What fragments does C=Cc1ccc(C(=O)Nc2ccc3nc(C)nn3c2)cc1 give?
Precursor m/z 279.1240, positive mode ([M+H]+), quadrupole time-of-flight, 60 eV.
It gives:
mz:77.039 ab:721 (C6H5+), mz:80.037 ab:148, mz:103.055 ab:1000 (C8H7+), mz:108.057 ab:83, mz:121.064 ab:159, mz:131.050 ab:212 (C9H7O+), mz:148.075 ab:93 (C9H10NO+), mz:175.062 ab:128 (C8H7N4O+)
Collision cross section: 169.9
